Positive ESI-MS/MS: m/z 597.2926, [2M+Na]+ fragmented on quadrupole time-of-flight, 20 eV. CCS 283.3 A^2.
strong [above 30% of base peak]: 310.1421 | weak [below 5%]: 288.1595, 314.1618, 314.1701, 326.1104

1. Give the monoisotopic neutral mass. 287.1521
2. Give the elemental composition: C17H21NO3
3. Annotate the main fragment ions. 310.1421 C17H21NNaO3+
